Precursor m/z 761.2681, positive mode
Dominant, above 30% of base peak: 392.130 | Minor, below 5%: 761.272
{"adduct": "[2M+Na]+", "formula": "C21H23NO3S", "instrument": "Bruker timsTOF Pro 2", "collision_energy": "20/40/60 eV combined", "ccs": "262.8"}
